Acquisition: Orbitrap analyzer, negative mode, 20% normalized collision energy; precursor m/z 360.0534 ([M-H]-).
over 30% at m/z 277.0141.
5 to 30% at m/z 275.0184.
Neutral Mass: 361.0605
Candidate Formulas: C9H18F2N5O2PS2 (-0.2 ppm), C15H12ClF4N3O (+0.5 ppm), C10H12FN7O5S (+0.6 ppm), C9H14ClF2N5O6 (+1.7 ppm); 60 CHNOPSFCl formulas within 5 ppm
Formula: C15H12ClF4N3O
Rdbe: 9
Groups: amide; benzene ring; imidazole; trifluoromethyl; aryl fluoride; aryl chloride
Name: 2-chloro-N-cyclopropyl-4-fluoro-5-[1-methyl-4-(trifluoromethyl)-1H-imidazol-2-yl]benzamide
Smiles: Cn1cc(C(F)(F)F)nc1-c1cc(C(=O)NC2CC2)c(Cl)cc1F
